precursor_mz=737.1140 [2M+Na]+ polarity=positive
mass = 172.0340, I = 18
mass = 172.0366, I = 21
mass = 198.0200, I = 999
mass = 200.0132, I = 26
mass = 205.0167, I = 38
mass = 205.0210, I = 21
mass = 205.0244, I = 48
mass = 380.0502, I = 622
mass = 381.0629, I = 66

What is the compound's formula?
C14H16FN3O3S2
What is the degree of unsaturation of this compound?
8
Suggested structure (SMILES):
Cc1cc2sc(NC(=O)NC3(C)CCS(=O)(=O)C3)nc2cc1F
Annotated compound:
3-(5-fluoro-6-methyl-1,3-benzothiazol-2-yl)-1-(3-methyl-1,1-dioxo-1lambda6-thiolan-3-yl)urea
Instrument:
Bruker timsTOF Pro 2
Which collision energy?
40 eV
Collision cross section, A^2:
278.4
